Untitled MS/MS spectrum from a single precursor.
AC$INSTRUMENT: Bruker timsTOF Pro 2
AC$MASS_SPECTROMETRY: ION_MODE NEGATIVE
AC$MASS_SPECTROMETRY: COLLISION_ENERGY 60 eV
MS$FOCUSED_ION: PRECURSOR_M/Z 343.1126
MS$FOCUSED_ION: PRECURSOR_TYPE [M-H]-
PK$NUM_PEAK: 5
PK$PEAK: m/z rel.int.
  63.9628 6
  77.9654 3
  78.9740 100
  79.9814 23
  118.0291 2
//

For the [M-H]- case the neutral comes to 343.1126 + 1.0073 = 344.1199 Da.
Taking C18H20N2O3S from the 81 candidates at 10 ppm (+1.2 ppm error, RDBE 10).
Formulas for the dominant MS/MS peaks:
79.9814 H2NO2S-, loss of C18H17NO
78.9740 HNO2S-, loss of C18H18NO
77.9654 NO2S-, loss of C18H19NO
63.9628 O2S-, loss of C18H19N2O
Observed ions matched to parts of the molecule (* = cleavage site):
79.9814 *S(N)(=O)=O
78.9740 *S(N)(=O)=O
77.9654 *S(N)(=O)=O
This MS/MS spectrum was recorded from NS(=O)(=O)Cc1cccc(NC(=O)C2CCCc3ccccc32)c1, which has the formula C18H20N2O3S.
Record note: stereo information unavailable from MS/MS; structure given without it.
